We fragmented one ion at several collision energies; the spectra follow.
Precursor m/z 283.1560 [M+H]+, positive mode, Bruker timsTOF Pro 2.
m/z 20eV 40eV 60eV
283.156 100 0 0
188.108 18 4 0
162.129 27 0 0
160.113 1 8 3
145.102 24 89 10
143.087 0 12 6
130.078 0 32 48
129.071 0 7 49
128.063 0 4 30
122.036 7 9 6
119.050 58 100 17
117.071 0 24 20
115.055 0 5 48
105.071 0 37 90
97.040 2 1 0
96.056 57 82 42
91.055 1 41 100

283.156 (C16H19N4O+) is most intense at low collision energy but is overtaken by 91.055 (C7H7+) at high collision energy.
{"formula": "C16H18N4O", "smiles": "Cc1ccccc1C1CCCN1C(=O)Nc1ccncn1"}
